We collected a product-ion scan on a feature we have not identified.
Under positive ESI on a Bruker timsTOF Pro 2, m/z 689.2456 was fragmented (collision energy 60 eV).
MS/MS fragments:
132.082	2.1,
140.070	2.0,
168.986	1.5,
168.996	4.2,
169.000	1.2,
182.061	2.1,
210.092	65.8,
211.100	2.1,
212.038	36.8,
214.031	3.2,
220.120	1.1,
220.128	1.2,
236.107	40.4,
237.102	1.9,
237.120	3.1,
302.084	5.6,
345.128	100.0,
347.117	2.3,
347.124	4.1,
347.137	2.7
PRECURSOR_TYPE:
[2M+H]+
Exercise: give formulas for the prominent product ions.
302.084 C16H16NO3S+; 236.107 C16H14NO+; 212.038 C9H10NO3S+; 210.092 C14H12NO+; 168.996 C7H5O3S+
Molecular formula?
C18H20N2O3S
What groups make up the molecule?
amide, sulfonamide, benzene ring
Q: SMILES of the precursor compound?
c12ccccc1N(C(=O)c1cccc(S(=O)(=O)N(C)C)c1)CCC2
Name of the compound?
N,N-dimethyl-3-(1,2,3,4-tetrahydroquinoline-1-carbonyl)benzene-1-sulfonamide
